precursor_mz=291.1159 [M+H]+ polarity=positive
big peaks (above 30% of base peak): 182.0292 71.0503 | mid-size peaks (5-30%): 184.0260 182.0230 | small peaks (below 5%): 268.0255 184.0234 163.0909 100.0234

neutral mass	290.1089
candidate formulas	C15H18N2O2S (-0.9 ppm), C9H21Cl2FN4O (+3.4 ppm), C7H19FN4O5S (+9.0 ppm); 40 CHNOPSFCl formulas within 10 ppm
formula	C15H18N2O2S
fragments	182.0292 C8H8NO2S+, 100.0234 C4H6NS+, 71.0503 C4H7O+
name	2-(4-methyl-2-oxo-2,3-dihydro-1,3-thiazol-3-yl)-N-[2-(2-methylphenyl)ethyl]acetamide
smiles	Cc1ccccc1CCNC(=O)Cn1c(C)csc1=O
instrument	Bruker timsTOF Pro 2
collision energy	40 eV
ccs	161.1
